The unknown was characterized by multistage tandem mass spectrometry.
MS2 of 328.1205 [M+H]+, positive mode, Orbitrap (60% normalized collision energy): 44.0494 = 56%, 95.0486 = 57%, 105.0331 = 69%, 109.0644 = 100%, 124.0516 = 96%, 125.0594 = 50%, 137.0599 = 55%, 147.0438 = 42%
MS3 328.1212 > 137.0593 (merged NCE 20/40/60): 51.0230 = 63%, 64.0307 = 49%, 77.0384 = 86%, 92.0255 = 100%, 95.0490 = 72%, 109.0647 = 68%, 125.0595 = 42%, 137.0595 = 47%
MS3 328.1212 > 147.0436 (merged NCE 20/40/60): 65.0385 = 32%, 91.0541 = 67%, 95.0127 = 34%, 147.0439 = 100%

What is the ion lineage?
C15H22NO5S+ -(C7H13NO3S)-> C8H9O2+
C15H22NO5S+ -(C6H15NO3S)-> C9H7O2+
Composition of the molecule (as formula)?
C15H21NO5S
Putative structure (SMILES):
c1cc(OC)ccc1OCC(=O)N(C)C1(C)CCS(=O)(=O)C1
